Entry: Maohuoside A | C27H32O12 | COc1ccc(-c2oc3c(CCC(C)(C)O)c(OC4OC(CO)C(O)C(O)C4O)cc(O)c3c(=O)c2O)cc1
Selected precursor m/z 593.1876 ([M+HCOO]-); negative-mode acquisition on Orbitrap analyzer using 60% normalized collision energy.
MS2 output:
177.018(3%) | 297.039(13%) (C16H9O6-) | 298.047(2%) (C16H10O6-) | 311.055(46%) (C17H11O6-) | 312.063(15%) (C17H12O6-) | 355.081(4%) (C19H15O7-) | 367.118(2%) (C21H19O6-) | 369.097(5%) (C20H17O7-) | 370.105(71%) (C20H18O7-) | 385.128(100%) (C21H21O7-)
